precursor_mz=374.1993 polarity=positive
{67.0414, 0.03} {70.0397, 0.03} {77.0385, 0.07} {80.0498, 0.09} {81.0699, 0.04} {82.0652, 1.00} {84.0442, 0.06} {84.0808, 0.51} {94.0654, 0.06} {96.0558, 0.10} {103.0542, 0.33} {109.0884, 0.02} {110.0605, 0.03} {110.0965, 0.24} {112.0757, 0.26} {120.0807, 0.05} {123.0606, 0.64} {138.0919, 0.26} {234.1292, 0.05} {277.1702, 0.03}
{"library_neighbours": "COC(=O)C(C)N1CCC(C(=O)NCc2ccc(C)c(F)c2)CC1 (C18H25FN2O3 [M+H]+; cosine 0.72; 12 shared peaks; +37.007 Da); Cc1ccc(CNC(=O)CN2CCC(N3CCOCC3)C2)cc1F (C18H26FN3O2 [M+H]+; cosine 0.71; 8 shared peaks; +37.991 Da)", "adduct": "[M+H]+", "formula": "C19H24FN5O2", "diagnostic_ions": "84.0808 = tetrahydropyridinium (piperidine type), 77.0385 = phenyl", "smiles": "CC(C(=O)N1CCC(C(=O)NCCc2ccccc2F)CC1)n1cncn1", "instrument": "Bruker timsTOF Pro 2", "collision_energy": "60 eV", "ccs": "181.5"}
